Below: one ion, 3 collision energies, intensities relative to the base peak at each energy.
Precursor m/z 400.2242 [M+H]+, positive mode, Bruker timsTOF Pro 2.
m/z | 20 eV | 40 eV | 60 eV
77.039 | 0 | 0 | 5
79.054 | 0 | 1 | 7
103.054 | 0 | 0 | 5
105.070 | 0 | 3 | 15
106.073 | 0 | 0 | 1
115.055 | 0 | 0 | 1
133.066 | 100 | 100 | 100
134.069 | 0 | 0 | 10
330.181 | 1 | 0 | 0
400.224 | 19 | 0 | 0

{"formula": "C22H29N3O4", "smiles": "CCOC1(c2nc(C3CCCO3)no2)CCN(Cc2ccc3c(c2)CCO3)CC1"}
